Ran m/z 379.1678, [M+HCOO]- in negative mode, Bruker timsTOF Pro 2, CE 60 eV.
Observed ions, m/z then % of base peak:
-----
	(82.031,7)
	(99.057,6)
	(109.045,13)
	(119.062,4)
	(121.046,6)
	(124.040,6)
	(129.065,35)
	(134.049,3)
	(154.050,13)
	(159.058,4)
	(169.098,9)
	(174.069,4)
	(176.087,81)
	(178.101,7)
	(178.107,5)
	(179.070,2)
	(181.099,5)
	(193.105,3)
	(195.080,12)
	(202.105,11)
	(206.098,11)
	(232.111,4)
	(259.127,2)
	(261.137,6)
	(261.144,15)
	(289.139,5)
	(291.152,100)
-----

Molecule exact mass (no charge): 334.1693
Fragment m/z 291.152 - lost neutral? C3H4O3
What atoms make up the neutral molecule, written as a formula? C18H23FN2O3
Compute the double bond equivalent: 8
What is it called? 4-acetyl-N-[2-(4-fluorophenyl)cyclopentyl]morpholine-3-carboxamide
Assigned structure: CC(=O)N1CCOCC1C(=O)NC1CCCC1c1ccc(F)cc1
